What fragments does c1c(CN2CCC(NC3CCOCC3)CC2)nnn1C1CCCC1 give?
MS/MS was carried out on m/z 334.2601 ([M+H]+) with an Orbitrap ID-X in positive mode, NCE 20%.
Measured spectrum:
122.0963 5
129.1385 4
179.1541 2
233.1760 49
334.2597 100
